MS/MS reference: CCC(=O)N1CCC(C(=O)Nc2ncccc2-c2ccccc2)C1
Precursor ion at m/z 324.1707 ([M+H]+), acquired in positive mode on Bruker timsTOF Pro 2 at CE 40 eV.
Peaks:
251.118 <3>, 250.134 <7>, 221.107 <3>, 183.092 <6>, 171.092 <100>, 154.065 <15>, 127.054 <2>, 98.060 <66>, 70.065 <7>
